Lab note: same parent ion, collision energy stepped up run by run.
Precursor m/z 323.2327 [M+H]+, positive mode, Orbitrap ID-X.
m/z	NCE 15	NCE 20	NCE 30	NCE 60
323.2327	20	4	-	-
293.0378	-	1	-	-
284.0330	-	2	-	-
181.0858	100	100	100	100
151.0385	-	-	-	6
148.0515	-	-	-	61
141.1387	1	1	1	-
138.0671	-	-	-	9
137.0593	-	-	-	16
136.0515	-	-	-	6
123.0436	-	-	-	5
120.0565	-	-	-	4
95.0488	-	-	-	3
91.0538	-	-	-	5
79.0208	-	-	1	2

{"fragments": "181.0858 C10H13O3+, 148.0515 C9H8O2+, 137.0593 C8H9O2+", "formula": "C18H30N2O3", "smiles": "CCC(C)N1CCN(Cc2cc(OC)c(OC)c(OC)c2)CC1", "name": "1-(butan-2-yl)-4-(3,4,5-trimethoxybenzyl)piperazine"}
